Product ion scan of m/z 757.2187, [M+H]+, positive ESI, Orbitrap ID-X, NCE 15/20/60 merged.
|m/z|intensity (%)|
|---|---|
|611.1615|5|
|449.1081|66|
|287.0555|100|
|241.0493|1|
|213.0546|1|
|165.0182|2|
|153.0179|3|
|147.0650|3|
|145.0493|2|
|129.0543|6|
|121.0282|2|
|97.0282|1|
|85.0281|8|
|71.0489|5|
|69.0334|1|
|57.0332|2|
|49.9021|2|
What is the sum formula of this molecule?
C33H40O20
Substance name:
Kaempferol 3-O-neohesperidoside 7-O-glucoside
Predicted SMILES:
CC1OC(OC2C(Oc3c(-c4ccc(O)cc4)oc4cc(OC5OC(CO)C(O)C(O)C5O)cc(O)c4c3=O)OC(CO)C(O)C2O)C(O)C(O)C1O
